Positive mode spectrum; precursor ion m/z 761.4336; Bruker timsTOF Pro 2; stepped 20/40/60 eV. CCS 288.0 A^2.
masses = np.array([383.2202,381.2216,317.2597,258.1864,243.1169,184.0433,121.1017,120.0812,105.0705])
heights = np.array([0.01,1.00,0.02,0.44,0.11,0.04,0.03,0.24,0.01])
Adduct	[2M+H]+
Neutral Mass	380.2134
Formula	C20H32N2O3S
Fragments	258.1864 C17H24NO+, 184.0433 C8H10NO2S+, 120.0812 C8H10N+
Smiles	CC(C)NS(=O)(=O)Cc1ccccc1CNC(=O)CCC1CCCCC1
